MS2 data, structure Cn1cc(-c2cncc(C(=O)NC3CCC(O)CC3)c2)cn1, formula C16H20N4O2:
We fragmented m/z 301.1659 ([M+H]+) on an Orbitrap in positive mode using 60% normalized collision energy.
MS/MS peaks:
(203.093 1.000) "C10H11N4O+"; (188.082 0.121) "C10H10N3O+"; (186.066 0.041) "C10H8N3O+"; (176.082 0.420); (160.087 0.728) "C9H10N3+"; (158.071 0.092) "C9H8N3+"; (144.056 0.039) "C8H6N3+"; (133.076 0.084) "C8H9N2+"; (131.060 0.047) "C8H7N2+"; (119.060 0.148) "C7H7N2+"; (118.053 0.040) "C7H6N2+"; (117.057 0.136)
